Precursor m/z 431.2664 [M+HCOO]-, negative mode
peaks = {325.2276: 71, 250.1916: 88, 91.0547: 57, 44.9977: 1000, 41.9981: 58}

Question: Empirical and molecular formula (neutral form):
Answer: C22H34N4O2
Question: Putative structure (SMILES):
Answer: CC1CCN(C2CCC(NC(=O)C(Cc3ccccc3)NC(N)=O)CC2)CC1
Question: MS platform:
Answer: Orbitrap ID-X
Question: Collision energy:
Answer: 60% (normalized)
